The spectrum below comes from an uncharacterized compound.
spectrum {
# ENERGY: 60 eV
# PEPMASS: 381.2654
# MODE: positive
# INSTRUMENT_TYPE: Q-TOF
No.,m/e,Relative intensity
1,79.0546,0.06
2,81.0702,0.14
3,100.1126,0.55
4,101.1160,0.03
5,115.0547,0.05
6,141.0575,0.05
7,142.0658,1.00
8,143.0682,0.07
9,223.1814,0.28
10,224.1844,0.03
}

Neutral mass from [M+H]+: 381.2654 - 1.0073 = 380.2581 Da.
Within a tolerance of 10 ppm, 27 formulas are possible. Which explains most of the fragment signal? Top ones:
C23H32N4O +1.3 ppm, 94%
C20H33FN4O2 -1.7 ppm, 50%
C16H29FN10 +5.4 ppm, 82%
Preferred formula C23H32N4O -- +1.3 ppm, RDBE 10, strongest fragment support.
Fragment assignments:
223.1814 C13H23N2O+, loss of C10H10N2
142.0658 C10H8N+, loss of C13H25N3O
100.1126 C6H14N+, loss of C17H19N3O
81.0702 C6H9+, loss of C17H24N4O
79.0546 C6H7+, loss of C17H26N4O
The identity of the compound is CC1CCN(C2CCC(NC(=O)NCc3cccc4cccnc34)CC2)CC1, formula C23H32N4O.
